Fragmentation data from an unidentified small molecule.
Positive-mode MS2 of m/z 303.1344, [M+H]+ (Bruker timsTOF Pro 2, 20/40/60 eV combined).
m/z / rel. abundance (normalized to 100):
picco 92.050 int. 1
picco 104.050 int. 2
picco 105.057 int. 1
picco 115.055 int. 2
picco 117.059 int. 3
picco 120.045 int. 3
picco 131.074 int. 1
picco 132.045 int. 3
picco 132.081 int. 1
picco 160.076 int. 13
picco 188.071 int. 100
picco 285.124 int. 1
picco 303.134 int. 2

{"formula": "C16H18N2O4", "smiles": "O=C(NC1CC(C(=O)O)C1)c1ccc(N2CCCC2=O)cc1", "name": "(1s,3s)-3-[4-(2-oxopyrrolidin-1-yl)benzamido]cyclobutane-1-carboxylic acid"}
